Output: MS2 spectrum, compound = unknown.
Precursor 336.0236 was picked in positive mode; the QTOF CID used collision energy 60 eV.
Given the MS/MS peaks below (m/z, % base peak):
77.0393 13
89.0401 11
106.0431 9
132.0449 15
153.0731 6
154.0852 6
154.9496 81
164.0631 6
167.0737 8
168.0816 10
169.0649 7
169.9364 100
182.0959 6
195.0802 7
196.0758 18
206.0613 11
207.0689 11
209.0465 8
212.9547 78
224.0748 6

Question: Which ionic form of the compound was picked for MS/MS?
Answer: [M+H]+
Question: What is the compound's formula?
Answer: C15H14BrNO3
Question: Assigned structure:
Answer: COc1cc(Br)ccc1C(=O)Nc1cccc(CO)c1
